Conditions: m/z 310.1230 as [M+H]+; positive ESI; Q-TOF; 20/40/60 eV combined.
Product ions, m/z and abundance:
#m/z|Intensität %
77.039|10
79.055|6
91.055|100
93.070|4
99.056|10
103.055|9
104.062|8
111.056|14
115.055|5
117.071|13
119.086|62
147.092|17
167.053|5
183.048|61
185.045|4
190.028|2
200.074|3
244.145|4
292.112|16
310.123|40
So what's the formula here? C14H19N3O3S. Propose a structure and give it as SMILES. Cc1noc(CCNS(=O)(=O)c2ccc(C(C)C)cc2)n1.
